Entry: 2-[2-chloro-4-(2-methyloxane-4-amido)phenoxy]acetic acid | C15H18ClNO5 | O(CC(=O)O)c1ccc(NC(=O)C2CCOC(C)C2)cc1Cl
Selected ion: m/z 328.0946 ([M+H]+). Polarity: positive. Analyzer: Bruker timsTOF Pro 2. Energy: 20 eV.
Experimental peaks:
S, above 30% of base peak: 127.076 [C7H11O2+],328.096 [C15H19ClNO5+] | M, 5-30%: 81.069 [C6H9+],99.081 [C6H11O+],202.027 [C8H9ClNO3+],310.084 [C15H17ClNO4+]
Ion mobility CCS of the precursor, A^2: 181.0
